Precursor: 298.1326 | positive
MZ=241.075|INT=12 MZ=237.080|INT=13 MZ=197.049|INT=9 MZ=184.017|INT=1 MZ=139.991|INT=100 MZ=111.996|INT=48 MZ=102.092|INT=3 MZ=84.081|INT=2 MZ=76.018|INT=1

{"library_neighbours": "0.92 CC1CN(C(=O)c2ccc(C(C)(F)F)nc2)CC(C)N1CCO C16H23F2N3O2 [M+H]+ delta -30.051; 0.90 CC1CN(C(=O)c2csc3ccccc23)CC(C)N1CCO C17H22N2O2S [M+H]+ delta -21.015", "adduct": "[M+H]+", "formula": "C14H20ClN3O2", "smiles": "CC1CN(C(=O)c2cncc(Cl)c2)CC(C)N1CCO", "name": "2-[(2R,6S)-4-(5-chloropyridine-3-carbonyl)-2,6-dimethylpiperazin-1-yl]ethan-1-ol", "instrument": "Bruker timsTOF Pro 2", "collision_energy": "40 eV", "ccs": "173.3"}
